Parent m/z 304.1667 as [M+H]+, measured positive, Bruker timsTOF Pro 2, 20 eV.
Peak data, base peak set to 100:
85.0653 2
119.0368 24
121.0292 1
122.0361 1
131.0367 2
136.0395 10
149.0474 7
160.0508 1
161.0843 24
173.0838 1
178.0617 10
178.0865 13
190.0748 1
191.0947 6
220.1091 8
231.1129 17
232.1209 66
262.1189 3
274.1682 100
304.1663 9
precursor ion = C16H22N3O3+
fragments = 262.1189 C13H16N3O3+; 220.1091 C11H14N3O2+; 178.0617 C8H8N3O2+
formula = C16H21N3O3
rdbe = 8
smiles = CCCCC(=O)Nc1nonc1-c1ccc(OC(C)C)cc1
